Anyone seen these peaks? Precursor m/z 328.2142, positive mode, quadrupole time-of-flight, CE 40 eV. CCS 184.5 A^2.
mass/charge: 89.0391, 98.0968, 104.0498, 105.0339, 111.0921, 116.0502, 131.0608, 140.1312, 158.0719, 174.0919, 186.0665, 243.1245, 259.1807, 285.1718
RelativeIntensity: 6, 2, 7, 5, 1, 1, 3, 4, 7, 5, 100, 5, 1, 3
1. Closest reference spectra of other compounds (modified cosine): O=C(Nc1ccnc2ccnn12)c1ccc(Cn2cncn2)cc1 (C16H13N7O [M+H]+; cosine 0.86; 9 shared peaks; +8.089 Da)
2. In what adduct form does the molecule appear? [M+H]+
3. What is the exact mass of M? 327.2059
4. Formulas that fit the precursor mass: C10H27ClFN9 (+2.2 ppm), C18H25N5O (+3.1 ppm), C12H30ClN5O3 (+9.8 ppm); 16 CHNOPSFCl formulas within 10 ppm
5. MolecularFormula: C18H25N5O
6. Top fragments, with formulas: 186.0665 C10H8N3O+; 158.0719 C9H8N3+; 105.0339 C7H5O+; 104.0498 C7H6N+; 89.0391 C7H5+
7. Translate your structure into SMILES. CCCN1CCCN(C(=O)c2ccc(Cn3cncn3)cc2)CC1
